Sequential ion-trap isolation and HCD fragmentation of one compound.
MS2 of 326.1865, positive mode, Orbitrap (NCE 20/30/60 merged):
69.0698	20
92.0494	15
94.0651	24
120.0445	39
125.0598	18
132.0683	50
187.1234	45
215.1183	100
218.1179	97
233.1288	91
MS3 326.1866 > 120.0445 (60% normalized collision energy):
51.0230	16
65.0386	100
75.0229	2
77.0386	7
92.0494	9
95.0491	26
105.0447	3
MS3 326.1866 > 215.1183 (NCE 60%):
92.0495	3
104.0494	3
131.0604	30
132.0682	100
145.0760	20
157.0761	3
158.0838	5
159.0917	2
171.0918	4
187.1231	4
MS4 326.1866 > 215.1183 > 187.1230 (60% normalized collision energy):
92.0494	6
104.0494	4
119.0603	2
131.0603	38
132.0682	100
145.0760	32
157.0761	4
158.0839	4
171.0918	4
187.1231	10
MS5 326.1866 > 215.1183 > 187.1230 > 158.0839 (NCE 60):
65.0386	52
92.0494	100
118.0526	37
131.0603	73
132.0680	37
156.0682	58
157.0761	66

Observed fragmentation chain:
C19H24N3O2+ -(C12H18N2O)-> C7H6NO+
C19H24N3O2+ -(C6H9NO)-> C13H15N2O+ -(CO)-> C12H15N2+ -(C2H5)-> C10H10N2+
Adduct: [M+H]+. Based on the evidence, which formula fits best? C19H23N3O2. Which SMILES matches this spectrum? Nc1ccccc1NC(=O)CCCCCC(=O)Nc1ccccc1.
